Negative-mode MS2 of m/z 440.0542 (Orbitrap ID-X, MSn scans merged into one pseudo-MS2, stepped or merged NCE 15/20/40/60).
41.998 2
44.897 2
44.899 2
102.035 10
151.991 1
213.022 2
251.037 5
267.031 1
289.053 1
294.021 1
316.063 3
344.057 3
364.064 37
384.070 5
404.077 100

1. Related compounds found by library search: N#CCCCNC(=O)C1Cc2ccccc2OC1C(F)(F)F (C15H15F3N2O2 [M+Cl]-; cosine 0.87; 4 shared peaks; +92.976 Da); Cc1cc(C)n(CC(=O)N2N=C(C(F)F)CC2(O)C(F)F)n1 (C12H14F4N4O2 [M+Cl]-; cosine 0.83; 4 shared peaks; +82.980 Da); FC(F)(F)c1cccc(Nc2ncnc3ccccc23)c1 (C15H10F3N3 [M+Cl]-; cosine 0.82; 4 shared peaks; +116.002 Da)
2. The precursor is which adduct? [M+Cl]-
3. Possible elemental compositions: C11H19F3N5O4PS (+0.1 ppm), C23H14ClF2N3 (+0.9 ppm), C10H15F4N7O4S (+1.4 ppm), C20H15ClF3N3O (-1.9 ppm), C15H12FN7O6 (+3.7 ppm); 94 CHNOPSFCl formulas within 5 ppm
4. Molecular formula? C20H15ClF3N3O
5. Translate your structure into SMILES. N#Cc1ccc(C2(C3CC3)c3cc(Cl)ccc3NC(=O)N2CC(F)(F)F)cc1
